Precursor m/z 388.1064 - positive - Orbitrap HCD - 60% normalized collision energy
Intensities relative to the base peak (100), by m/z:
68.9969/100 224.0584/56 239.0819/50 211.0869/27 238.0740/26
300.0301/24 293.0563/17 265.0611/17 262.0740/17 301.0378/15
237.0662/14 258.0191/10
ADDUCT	[M+H]+
FORMULA	C19H18ClN3O4
GROUPS	amide; phenol; methoxy; benzene ring; pyrazole; aryl chloride
SMILES	CCNC(=O)c1[nH]nc(-c2cc(Cl)c(O)cc2O)c1-c1ccc(OC)cc1
